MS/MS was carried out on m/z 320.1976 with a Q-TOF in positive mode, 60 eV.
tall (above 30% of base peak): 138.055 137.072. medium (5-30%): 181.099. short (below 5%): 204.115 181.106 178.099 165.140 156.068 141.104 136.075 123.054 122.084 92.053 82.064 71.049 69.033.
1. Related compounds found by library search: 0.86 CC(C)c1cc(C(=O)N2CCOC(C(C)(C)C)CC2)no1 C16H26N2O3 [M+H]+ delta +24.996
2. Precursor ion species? [M+H]+
3. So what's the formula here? C17H25N3O3
4. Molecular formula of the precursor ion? C17H26N3O3+
5. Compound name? 4-cyclopropanecarbonyl-2,2-dimethyl-1-[5-(propan-2-yl)-1,2-oxazole-3-carbonyl]piperazine
6. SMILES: CC(C)c1cc(C(=O)N2CCN(C(=O)C3CC3)CC2(C)C)no1
